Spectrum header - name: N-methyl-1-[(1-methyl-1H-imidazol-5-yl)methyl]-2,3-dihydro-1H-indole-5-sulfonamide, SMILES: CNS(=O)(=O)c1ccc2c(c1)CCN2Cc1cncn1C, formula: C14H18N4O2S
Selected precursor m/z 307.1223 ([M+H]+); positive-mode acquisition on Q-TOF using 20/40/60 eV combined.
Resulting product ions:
{95.0605:1.000 212.1187:0.557 276.0806:0.367 131.0731:0.192 225.0698:0.162 130.0655:0.127 307.1224:0.121 83.0604:0.120 228.1138:0.092 278.0783:0.025}
CCS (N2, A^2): 181.0
